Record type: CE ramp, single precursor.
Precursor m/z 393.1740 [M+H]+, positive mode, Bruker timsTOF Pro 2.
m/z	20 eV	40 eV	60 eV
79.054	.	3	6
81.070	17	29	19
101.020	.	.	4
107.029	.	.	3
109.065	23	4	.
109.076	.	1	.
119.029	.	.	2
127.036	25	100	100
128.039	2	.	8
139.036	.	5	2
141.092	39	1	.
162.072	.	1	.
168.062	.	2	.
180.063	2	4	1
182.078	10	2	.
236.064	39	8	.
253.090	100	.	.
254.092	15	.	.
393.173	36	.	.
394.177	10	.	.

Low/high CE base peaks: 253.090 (C11H11F2N4O+) / 127.036 (C7H5F2+).
Annotate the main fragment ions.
253.090 C11H11F2N4O+, 236.064 C11H8F2N3O+, 141.092 C8H13O2+, 127.036 C7H5F2+, 109.065 C7H9O+, 81.070 C6H9+
What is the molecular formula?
C19H22F2N4O3
Molecular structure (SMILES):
COC(=O)C1CCC(NC(=O)c2nnn(Cc3ccc(F)cc3F)c2C)CC1
Proposed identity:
methyl (1r,4r)-4-{1-[(2,4-difluorophenyl)methyl]-5-methyl-1H-1,2,3-triazole-4-amido}cyclohexane-1-carboxylate
